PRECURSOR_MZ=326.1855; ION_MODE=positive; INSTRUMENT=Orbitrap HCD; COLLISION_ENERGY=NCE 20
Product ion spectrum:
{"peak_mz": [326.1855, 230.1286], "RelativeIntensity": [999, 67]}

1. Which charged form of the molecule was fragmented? [M+H]+
2. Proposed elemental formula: C19H23N3O2
3. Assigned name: 8-CYCLOPENTANECARBONYL-2-(3-METHOXYPHENYL)-5H,6H,7H,8H-IMIDAZO[1,2-A]PYRIMIDINE
4. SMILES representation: COc1cccc(-c2cn3c(n2)N(C(=O)C2CCCC2)CCC3)c1
